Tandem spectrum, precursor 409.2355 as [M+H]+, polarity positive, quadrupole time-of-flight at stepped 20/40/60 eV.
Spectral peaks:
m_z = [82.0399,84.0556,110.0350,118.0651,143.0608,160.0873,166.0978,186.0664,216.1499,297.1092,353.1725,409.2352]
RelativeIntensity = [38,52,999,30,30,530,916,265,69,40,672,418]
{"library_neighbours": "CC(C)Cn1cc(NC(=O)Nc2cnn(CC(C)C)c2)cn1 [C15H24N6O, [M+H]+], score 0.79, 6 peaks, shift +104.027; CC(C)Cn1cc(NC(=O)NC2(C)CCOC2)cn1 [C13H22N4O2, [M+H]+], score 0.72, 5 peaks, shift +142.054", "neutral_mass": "408.2274", "candidate_formulas": "C22H28N6O2 (+2.1 ppm), C27H30F2O (+4.3 ppm), C12H31F3N8O2S (+9.7 ppm); 68 CHNOPSFCl formulas within 10 ppm", "formula": "C22H28N6O2", "fragments": "353.1725 C18H21N6O2+; 186.0664 C10H8N3O+; 166.0978 C8H12N3O+; 160.0873 C9H10N3+; 110.0350 C4H4N3O+", "groups": "amide, benzene ring, pyrazole", "smiles": "CC(C)Cn1nccc1NC(=O)C(=O)Nc1cc(-c2ccccc2)nn1C(C)(C)C"}
